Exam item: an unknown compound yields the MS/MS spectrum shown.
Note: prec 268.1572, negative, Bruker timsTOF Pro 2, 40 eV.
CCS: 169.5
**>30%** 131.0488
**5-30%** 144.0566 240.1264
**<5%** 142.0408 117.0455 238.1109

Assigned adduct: [M-H]-. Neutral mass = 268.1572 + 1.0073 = 269.1645 Da.
At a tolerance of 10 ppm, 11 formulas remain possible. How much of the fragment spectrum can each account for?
C15H19N5 +1.6 ppm, 94%
C12H20FN5O -2.6 ppm, 89%
C7H23N7O2S +4.0 ppm, 2%
C14H24ClN3 -5.2 ppm, 6%
Most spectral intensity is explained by C15H19N5; it sits at +1.6 ppm with RDBE 9.
Can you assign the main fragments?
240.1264 C13H14N5-, loss of ethylene (C2H4)
144.0566 C8H6N3-, loss of C7H12N2
131.0488 C7H5N3-, loss of C8H13N2
Possible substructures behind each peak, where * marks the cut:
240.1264 *n1c(NCc2cc(C)nn2C)nc2ccccc21
131.0488 *Nc1nc2ccccc2n1*
Output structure CCn1c(NCc2cc(C)nn2C)nc2ccccc21, formula C15H19N5.
